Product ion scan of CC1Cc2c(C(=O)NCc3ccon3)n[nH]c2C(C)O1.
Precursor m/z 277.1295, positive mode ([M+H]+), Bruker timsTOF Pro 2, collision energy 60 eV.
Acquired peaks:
big peaks [over 30%]	67.018 [C4H3O+]	77.039	135.056 [C7H7N2O+]
mid-size peaks [5 to 30%]	80.049
small peaks [up to 5%]	92.037 [C5H4N2+]	179.081 [C9H11N2O2+]
Ion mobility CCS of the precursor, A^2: 162.0
